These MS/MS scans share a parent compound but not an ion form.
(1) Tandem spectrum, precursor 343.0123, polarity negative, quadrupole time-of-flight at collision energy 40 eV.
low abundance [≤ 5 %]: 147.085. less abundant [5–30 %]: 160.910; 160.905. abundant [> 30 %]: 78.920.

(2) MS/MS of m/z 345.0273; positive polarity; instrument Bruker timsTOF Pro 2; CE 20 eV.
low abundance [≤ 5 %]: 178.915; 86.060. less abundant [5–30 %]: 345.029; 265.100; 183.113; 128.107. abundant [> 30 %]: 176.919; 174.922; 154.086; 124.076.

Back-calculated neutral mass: 344.0196 from 343.0123 as [M-H]-; 344.0200 from 345.0273 as [M+H]+.
Composition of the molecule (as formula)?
C13H17BrN2O2S
Assigned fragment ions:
from the [M+H]+ precursor, 265.100 C13H17N2O2S+; 174.922 C5H4BrS+; 154.086 C8H12NO2+; 128.107 C7H14NO+; 124.076 C7H10NO+
In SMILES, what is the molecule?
O=C(NCc1ccc(Br)s1)N1CCOCC1C1CC1
Annotated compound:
N-[(5-bromothiophen-2-yl)methyl]-3-cyclopropylmorpholine-4-carboxamide
